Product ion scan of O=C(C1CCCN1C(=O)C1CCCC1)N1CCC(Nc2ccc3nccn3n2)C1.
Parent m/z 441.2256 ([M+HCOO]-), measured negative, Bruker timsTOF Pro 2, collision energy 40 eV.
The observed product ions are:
133.0532	14	C6H5N4-
173.0833	31	C9H9N4-
202.1098	48	C10H12N5-
203.0959	3
395.2204	100	C21H27N6O2-
